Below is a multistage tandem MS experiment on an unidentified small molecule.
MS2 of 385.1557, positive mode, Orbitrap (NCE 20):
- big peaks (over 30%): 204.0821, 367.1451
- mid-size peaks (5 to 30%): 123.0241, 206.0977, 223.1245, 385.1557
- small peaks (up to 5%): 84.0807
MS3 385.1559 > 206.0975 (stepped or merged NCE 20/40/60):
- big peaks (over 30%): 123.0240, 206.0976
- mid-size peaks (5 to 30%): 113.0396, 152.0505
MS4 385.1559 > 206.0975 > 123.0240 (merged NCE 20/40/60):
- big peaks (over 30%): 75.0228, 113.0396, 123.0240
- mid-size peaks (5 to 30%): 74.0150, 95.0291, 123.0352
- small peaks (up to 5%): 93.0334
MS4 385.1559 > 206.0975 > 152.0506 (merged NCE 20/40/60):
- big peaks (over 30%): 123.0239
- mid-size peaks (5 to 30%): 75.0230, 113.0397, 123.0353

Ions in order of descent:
C21H22FN2O4+ -(C9H9NO3)-> C12H13FNO+ -(C5H9N)-> C7H4FO+
C21H22FN2O4+ -(C9H9NO3)-> C12H13FNO+ -(C4H6)-> C8H7FNO+
ADDUCT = [M+H]+
FORMULA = C21H21FN2O4
SMILES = O=C(Cc1cccc(C(=O)O)c1)NC1CCN(C(=O)c2ccccc2F)CC1
